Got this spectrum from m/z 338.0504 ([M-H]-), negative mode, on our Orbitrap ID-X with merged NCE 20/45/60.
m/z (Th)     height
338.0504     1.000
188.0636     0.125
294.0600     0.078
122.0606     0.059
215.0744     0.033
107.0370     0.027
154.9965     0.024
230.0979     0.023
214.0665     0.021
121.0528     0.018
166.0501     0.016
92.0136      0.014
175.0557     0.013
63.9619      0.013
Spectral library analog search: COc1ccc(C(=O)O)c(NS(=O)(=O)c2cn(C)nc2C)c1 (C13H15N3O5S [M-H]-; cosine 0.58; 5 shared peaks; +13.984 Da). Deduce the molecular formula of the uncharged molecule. C15H14FNO5S. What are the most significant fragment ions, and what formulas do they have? 294.0600 C14H13FNO3S-, 122.0606 C7H8NO-. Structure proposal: COc1cc(NS(=O)(=O)c2cc(F)ccc2C)ccc1C(=O)O.
